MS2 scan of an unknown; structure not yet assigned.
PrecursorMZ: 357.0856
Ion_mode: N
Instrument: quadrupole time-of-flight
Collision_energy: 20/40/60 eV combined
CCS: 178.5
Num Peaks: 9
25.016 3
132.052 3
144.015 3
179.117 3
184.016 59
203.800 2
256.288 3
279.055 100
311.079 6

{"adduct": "[M+HCOO]-", "neutral_mass": "312.0877", "precursor_ion": "C15H18ClN2O6-", "fragments": "311.079 C14H16ClN2O4-; 279.055 C13H12ClN2O3-; 184.016 C8H7ClNO2-", "neutral_losses": "CH2O2 (formic acid from the adduct) to 311.079", "formula": "C14H17ClN2O4", "rdbe": "7", "groups": "amide; methoxy; benzene ring; pyrrolidine; aryl chloride", "smiles": "COc1cc(C(=O)N2CC(OC)CC2C(N)=O)ccc1Cl", "name": "(2S,4S)-1-(4-chloro-3-methoxybenzoyl)-4-methoxypyrrolidine-2-carboxamide"}
